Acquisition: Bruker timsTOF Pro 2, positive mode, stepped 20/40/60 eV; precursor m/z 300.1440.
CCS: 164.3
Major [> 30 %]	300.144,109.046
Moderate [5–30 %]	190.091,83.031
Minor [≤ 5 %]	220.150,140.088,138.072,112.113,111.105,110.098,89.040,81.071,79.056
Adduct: [M+H]+
Neutral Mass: 299.1355
Precursor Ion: C15H23FNO2S+
Diagnostic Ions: 109.046 = fluorobenzyl
Formula: C15H22FNO2S
Rdbe: 5
Groups: tertiary amine; benzene ring; aryl fluoride
Smiles: CN(Cc1cccc(F)c1)C1CCCCC1S(C)(=O)=O
